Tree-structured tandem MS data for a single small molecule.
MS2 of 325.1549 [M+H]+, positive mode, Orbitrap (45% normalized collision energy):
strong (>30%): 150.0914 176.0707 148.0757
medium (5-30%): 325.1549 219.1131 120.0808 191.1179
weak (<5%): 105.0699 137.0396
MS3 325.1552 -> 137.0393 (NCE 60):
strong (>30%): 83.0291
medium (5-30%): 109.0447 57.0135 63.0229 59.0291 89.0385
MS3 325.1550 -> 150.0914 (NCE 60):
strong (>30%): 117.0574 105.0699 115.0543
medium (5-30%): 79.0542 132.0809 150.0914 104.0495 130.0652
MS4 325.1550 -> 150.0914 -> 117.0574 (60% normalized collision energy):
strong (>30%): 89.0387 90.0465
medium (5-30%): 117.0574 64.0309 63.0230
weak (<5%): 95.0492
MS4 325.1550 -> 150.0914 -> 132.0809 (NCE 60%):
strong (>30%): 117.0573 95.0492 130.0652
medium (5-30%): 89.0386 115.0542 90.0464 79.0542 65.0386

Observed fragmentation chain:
C19H21N2O3+ -(C10H9NO2)-> C9H12NO+ -(CH5O)-> C8H7N+
C19H21N2O3+ -(C10H9NO2)-> C9H12NO+ -(H2O)-> C9H10N+
- Chemical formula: C19H20N2O3
- What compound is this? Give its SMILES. O=C(c1cc(=O)[nH]c2c1CCCC2)N1CCOc2ccccc2C1
